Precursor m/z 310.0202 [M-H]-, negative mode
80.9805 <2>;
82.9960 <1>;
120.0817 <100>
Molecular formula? C13H13NO4S2. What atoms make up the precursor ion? C13H12NO4S2-. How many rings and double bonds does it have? 8. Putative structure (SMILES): Cc1cccc(NS(=O)(=O)c2cc(C(=O)O)cs2)c1C. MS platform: Bruker timsTOF Pro 2. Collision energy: 40 eV. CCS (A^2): 167.3.
